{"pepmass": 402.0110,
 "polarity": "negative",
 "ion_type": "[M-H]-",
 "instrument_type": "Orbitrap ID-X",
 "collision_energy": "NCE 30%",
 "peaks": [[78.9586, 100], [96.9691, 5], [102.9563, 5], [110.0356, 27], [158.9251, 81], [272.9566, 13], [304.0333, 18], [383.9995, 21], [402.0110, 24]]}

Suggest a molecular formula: C9H15N3O11P2. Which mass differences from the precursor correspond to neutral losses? H2O (water) to 383.9995; H3O4P (phosphoric acid) to 304.0333. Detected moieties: alcohol; phosphate; pyrimidine. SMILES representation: Nc1ccn(C2OC(COP(=O)(O)OP(=O)(O)O)C(O)C2O)c(=O)n1. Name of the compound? Cytidine 5'-diphosphate.
